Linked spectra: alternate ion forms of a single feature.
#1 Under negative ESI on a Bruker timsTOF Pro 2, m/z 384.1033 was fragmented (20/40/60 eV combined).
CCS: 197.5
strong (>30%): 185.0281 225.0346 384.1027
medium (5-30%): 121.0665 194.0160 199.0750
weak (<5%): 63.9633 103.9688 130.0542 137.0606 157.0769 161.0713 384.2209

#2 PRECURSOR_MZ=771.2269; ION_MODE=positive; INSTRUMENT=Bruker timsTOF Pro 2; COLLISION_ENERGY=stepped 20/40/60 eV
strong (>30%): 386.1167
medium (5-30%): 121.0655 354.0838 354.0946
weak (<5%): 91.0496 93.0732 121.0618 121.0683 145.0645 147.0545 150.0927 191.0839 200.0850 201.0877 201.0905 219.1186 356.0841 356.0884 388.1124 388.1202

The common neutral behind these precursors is 385.1106 from 384.1033 as [M-H]-; 385.1098 from 771.2269 as [2M+H]+.
Q: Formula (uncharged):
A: C19H19N3O4S
Q: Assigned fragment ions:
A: from the [M-H]- precursor, 185.0281 C8H9O3S-, 121.0665 C8H9O-
Q: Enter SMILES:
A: COCc1cccc(S(=O)(=O)Nc2nnc(-c3ccc4c(c3)CCC4)o2)c1
